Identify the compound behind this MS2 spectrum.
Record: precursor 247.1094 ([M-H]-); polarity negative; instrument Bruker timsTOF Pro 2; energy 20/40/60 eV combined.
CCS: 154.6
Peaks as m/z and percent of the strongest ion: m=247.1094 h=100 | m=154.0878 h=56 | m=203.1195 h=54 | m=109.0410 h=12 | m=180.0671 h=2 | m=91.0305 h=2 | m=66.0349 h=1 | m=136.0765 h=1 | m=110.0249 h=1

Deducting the [M-H]- adduct from the precursor gives 247.1094 + 1.0073 = 248.1167 Da.
10 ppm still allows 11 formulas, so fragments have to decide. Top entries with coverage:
C10H17FN2O4 -2.3 ppm, 54%
C13H16N2O3 +2.4 ppm, 99%
C7H17N6O2P +6.5 ppm, 56%
With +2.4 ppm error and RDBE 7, C13H16N2O3 fits the fragments better than the alternatives.
Proposed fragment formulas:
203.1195 C12H15N2O-, loss of carbon dioxide (CO2)
154.0878 C8H12NO2-, loss of C5H3NO
109.0410 C5H5N2O-, loss of C8H10O2
The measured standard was 6-(1H-pyrrole-2-carbonyl)-6-azaspiro[2.5]octane-1-carboxylic acid (C13H16N2O3), SMILES O=C(O)C1CC12CCN(C(=O)c1ccc[nH]1)CC2.
